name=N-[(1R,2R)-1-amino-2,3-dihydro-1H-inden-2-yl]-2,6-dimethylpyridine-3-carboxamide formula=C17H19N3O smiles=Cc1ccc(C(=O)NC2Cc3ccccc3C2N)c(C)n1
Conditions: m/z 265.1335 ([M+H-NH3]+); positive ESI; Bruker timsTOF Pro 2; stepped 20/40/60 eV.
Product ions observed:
strong [above 30% of base peak]: 106.0658 [C7H8N+] 134.0606 [C8H8NO+] 265.1341 [C17H17N2O+]. medium [5-30%]: 77.0397 [C6H5+] 79.0553 [C6H7+].
